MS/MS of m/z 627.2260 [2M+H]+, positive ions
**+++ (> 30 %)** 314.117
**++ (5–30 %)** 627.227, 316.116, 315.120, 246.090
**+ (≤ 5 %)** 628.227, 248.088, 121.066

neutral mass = 313.1096
formula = C13H19N3O4S
groups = lactam, sulfonamide, pyrrolidine, furan
smiles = O=C1CCN(S(=O)(=O)N2CCCC2c2ccco2)CCN1
name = 1-{[2-(furan-2-yl)pyrrolidin-1-yl]sulfonyl}-1,4-diazepan-5-one
instrument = Bruker timsTOF Pro 2
collision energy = 20 eV
ccs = 230.9
